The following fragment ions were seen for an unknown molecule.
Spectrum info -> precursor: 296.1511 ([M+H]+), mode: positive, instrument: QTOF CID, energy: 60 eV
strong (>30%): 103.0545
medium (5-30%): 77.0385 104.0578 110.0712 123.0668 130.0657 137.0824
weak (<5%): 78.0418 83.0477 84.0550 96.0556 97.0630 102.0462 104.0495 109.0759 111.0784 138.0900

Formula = C16H17N5O
Smiles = c1ccccc1-c1nc(CN2CCn3c(C)nnc3C2)co1
